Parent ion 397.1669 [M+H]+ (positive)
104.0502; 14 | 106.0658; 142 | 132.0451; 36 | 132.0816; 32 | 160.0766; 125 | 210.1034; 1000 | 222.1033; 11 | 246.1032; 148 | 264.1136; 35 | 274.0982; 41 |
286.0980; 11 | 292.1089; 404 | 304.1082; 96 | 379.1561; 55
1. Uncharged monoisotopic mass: 396.1586
2. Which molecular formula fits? C24H20N4O2
3. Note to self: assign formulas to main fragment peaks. 292.1089 C17H14N3O2+, 246.1032 C16H12N3+, 210.1034 C13H12N3+
4. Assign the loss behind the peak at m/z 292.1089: C7H7N
5. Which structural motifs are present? amide, lactam, benzene ring, imidazole
6. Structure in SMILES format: O=C(Nc1ccccc1-c1nc2ccccc2[nH]1)C1CC(=O)N(c2ccccc2)C1
7. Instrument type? Bruker timsTOF Pro 2
8. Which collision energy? 40 eV
9. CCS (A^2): 188.1
